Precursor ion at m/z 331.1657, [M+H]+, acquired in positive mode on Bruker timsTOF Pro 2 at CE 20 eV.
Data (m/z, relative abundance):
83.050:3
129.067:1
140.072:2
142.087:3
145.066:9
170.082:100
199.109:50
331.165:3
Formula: C18H22N2O4
Smiles: Cc1oc2ccccc2c1CNC(=O)N1CCOC2(CCOC2)C1
